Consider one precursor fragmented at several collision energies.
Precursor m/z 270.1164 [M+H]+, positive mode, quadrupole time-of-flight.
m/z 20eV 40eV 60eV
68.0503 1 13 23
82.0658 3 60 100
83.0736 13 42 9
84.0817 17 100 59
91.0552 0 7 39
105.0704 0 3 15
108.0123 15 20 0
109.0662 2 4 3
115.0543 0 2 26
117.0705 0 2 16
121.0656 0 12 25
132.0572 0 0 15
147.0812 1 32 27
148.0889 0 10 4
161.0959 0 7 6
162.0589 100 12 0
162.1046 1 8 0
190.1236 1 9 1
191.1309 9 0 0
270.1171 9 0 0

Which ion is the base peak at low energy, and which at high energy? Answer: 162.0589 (C6H12NO2S+) and 82.0658 (C5H8N+), respectively.
FRAGMENTS	162.0589 C6H12NO2S+; 148.0889 C10H12O+; 147.0812 C10H11O+; 132.0572 C9H8O+; 121.0656 C8H9O+; 117.0705 C9H9+; 115.0543 C9H7+; 108.0123 C2H6NO2S+
FORMULA	C13H19NO3S
SMILES	COc1ccc(C2CCN(S(C)(=O)=O)CC2)cc1
